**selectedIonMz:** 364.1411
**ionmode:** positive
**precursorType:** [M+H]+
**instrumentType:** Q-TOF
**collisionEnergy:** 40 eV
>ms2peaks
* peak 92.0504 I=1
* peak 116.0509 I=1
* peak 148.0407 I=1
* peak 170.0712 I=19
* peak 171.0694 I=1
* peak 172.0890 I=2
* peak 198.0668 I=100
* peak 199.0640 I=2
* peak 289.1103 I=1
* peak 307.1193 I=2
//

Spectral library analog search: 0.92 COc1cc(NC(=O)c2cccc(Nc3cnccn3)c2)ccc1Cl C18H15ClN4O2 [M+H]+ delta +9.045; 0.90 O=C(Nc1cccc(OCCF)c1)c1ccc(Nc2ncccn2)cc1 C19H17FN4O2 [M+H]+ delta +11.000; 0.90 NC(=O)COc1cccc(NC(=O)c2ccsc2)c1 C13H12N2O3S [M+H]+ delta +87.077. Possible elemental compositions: C19H17N5O3 (+1.9 ppm), C11H27ClFN5OS2 (+2.4 ppm), C12H27Cl2N3O5 (+2.9 ppm); 86 CHNOPSFCl formulas within 10 ppm. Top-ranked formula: C19H17N5O3. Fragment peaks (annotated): 198.0668 C11H8N3O+, 170.0712 C10H8N3+. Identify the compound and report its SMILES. NC(=O)COc1cccc(NC(=O)c2ccc(Nc3ncccn3)cc2)c1.
